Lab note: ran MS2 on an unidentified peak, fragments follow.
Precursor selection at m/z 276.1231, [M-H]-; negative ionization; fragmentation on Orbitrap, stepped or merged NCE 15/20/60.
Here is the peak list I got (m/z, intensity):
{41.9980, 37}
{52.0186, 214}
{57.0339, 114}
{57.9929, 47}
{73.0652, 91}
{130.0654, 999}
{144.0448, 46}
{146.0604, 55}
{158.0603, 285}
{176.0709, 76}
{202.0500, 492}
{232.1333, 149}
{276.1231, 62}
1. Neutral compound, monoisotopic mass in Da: 277.1314
2. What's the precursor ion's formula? C15H18NO4-
3. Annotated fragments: 232.1333 C14H18NO2-, 202.0500 C11H8NO3-, 176.0709 C10H10NO2-, 158.0603 C10H8NO-, 130.0654 C9H8N-, 73.0652 C4H9O-, 57.0339 C3H5O-, 52.0186 C3H2N-
4. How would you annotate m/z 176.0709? C10H10NO2-
5. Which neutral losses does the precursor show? CO2 (carbon dioxide) to 232.1333; C5H8O2 (C5H8O2 (Boc group as isobutene + CO2)) to 176.0709
6. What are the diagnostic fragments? 41.9980 = cyanate
7. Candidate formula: C15H19NO4
8. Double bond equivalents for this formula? 7
9. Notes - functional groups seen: carboxylic acid; carbamate; benzene ring
10. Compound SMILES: c1cccc2c1C(NC(=O)OC(C)(C)C)(C(=O)O)CC2
